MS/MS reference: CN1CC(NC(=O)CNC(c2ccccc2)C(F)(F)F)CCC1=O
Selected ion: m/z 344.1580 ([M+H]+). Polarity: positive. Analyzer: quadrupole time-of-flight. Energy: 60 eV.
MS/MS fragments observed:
LARGE (above 30% of base peak):
109.0451 159.0422
MEDIUM (5-30%):
91.0545 112.0761
SMALL (below 5%):
70.0654 83.0291 84.0812 95.0605 98.0601 139.0360
